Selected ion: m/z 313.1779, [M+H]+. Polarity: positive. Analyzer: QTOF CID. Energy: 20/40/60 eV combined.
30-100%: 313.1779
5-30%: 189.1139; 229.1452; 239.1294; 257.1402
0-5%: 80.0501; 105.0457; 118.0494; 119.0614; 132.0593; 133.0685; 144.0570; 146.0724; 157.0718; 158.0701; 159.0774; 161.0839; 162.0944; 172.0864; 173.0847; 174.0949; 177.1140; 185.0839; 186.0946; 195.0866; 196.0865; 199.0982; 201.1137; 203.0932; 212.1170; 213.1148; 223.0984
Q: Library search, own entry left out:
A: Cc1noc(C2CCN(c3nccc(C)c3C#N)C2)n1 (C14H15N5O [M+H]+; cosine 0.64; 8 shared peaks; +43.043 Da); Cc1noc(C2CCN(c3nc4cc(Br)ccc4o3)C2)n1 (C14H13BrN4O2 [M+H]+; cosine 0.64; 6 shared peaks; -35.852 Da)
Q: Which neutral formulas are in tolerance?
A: C16H20N6O (+2.4 ppm), C16H28N2S2 (+3.9 ppm), C14H30FO2PS (+5.8 ppm), C13H30ClN2O2P (-8.7 ppm), C18H29ClS (+8.9 ppm); 31 CHNOPSFCl formulas within 10 ppm
Q: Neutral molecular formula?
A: C16H20N6O
Q: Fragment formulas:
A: 185.0839 C10H9N4+; 173.0847 C9H9N4+; 146.0724 C8H8N3+
Q: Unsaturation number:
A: 10
Q: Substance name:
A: 5,6-diethyl-3-[3-(3-methyl-1,2,4-oxadiazol-5-yl)pyrrolidin-1-yl]pyridazine-4-carbonitrile
Q: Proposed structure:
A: c1(N2CCC(c3nc(C)no3)C2)nnc(CC)c(CC)c1C#N
